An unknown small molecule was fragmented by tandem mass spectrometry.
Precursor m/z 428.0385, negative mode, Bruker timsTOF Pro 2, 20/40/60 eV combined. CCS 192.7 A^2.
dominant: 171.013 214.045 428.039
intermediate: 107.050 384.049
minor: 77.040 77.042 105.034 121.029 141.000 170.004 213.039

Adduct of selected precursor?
[M-H]-
Chemical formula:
C19H15N3O5S2
Structure, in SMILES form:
N(c1ccc(-c2cn3ccsc3n2)cc1)S(=O)(=O)c1cc(C(=O)O)ccc1OC
